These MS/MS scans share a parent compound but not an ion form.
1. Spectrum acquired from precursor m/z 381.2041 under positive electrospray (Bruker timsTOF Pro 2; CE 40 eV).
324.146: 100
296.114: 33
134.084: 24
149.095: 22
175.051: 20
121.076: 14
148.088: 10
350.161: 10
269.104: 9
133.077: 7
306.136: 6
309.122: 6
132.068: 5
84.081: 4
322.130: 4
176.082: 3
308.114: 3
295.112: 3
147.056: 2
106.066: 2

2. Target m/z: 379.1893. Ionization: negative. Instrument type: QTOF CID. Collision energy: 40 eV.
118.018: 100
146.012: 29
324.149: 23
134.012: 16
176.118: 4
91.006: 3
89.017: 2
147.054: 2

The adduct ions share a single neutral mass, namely 380.1968 from 381.2041 as [M+H]+, 380.1966 from 379.1893 as [M-H]-.
- So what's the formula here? C20H24N6O2
- Key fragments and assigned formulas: from the [M+H]+ precursor, 324.146 C17H18N5O2+; 296.114 C15H14N5O2+; 175.051 C9H7N2O2+; 134.084 C8H10N2+; 121.076 C7H9N2+
- Molecular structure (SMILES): CCc1noc2ncc(C(=O)NCc3ccnc(N4CCN(C)CC4)c3)cc12
